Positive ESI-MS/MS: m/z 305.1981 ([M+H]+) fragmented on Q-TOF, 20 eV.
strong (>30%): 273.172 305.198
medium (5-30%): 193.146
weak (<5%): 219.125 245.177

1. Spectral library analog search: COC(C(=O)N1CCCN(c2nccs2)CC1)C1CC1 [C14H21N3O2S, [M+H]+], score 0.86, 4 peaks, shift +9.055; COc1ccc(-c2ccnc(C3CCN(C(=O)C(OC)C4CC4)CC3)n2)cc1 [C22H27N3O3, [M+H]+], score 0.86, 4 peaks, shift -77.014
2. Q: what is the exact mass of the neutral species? 304.1899
3. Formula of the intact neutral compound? C16H24N4O2
4. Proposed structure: COC(C(=O)N1CCCC(c2nnc3n2CCC3)C1)C1CC1
